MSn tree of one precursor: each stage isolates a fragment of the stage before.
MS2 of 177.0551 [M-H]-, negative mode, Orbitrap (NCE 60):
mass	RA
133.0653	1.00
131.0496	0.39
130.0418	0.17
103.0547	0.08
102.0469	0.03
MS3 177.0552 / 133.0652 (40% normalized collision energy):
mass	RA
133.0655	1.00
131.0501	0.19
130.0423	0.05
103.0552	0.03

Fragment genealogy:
C10H9O3-, minus CO2 gives C9H9O-
Elemental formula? C10H10O3
Annotated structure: c12c(O)cccc1CCC2C(=O)O
